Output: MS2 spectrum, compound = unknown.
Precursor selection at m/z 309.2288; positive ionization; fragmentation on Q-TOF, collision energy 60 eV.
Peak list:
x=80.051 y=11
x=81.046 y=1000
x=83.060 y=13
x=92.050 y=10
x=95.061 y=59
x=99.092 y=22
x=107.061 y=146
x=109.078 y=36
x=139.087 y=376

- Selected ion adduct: [M+H]+
- Predicted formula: C16H28N4O2
- Compound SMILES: c1(CN2CCCNC(=O)C2CC(C)C)cnn(CCOC)c1
